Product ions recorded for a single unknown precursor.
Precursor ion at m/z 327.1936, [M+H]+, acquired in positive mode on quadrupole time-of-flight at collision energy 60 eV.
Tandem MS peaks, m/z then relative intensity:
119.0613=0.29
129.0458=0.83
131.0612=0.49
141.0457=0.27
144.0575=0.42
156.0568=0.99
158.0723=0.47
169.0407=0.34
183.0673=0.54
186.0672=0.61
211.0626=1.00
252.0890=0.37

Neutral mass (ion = [M+H]+): 327.1936 - 1.0073 = 326.1863 Da.
10 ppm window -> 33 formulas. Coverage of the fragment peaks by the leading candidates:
C9H24ClFN10 +1.6 ppm, 30%
C16H26F4O2 -1.7 ppm, 31%
C17H22N6O +2.5 ppm, 94%
C9H26N8O3S +4.5 ppm, 43%
Formula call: C17H22N6O | +2.5 ppm | RDBE 10
Peak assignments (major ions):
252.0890 C13H10N5O+, loss of C4H13N
211.0626 C11H7N4O+, loss of C6H16N2
183.0673 C10H7N4+, loss of C7H16N2O
Taken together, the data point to 6-[(1-amino-4-methylpentan-2-yl)amino]-1-phenyl-1H,4H,5H-pyrazolo[3,4-d]pyrimidin-4-one (C17H22N6O; CC(C)CC(CN)Nc1nc2c(cnn2-c2ccccc2)c(=O)[nH]1).
